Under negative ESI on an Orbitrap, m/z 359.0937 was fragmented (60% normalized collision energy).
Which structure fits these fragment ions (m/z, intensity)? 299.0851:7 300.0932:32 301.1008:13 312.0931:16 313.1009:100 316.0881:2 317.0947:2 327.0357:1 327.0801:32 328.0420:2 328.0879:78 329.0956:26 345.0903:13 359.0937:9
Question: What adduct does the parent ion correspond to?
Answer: [M-H]-
Question: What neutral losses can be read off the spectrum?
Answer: NO (nitric oxide) to 329.0956, NO2 (a nitro radical) to 313.1009
Question: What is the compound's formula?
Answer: C20H13FN4O2
Question: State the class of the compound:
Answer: Imidazoles
Question: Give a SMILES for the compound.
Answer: c1(F)ccc(-c2nc(-c3ccc([N+](=O)[O-])cc3)[nH]c2-c2ccncc2)cc1
